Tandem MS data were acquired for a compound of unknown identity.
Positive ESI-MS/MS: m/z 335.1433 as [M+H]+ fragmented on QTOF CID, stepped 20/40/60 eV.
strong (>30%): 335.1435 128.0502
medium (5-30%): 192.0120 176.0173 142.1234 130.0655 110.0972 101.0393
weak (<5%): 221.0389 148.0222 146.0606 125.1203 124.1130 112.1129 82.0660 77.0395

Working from [M+H]+: M = 335.1433 - 1.0073 = 334.1360 Da.
Only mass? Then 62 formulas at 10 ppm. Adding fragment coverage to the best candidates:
C17H20ClFN4 -0.1 ppm, 76%
C15H16F2N6O +2.0 ppm, 87%
C8H24FN6O3PS +2.4 ppm, 92%
C17H22N2O3S +2.7 ppm, 100%
On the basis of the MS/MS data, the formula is C17H22N2O3S (+2.7 ppm; 8 rings and double bonds).
The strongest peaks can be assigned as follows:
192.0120 C9H6NO2S+, loss of C8H17NO
176.0173 C9H6NOS+, loss of C8H17NO2
142.1234 C8H16NO+, loss of C9H7NO2S
130.0655 C9H8N+, loss of C8H15NO3S
128.0502 C9H6N+, loss of C8H17NO3S
124.1130 C8H14N+, loss of C9H9NO3S
112.1129 C7H14N+, loss of C10H9NO3S
110.0972 C7H12N+, loss of C10H11NO3S
82.0660 C5H8N+, loss of C12H15NO3S
Putative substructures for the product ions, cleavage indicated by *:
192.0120 *S(=O)(=O)c1cccc2cccnc12
142.1234 *N1CCC(CO)(C(C)C)C1
130.0655 *c1cccc2cccnc12
128.0502 *c1cccc2cccnc12
Conclusion: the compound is CC(C)C1(CO)CCN(S(=O)(=O)c2cccc3cccnc23)C1, formula C17H22N2O3S.
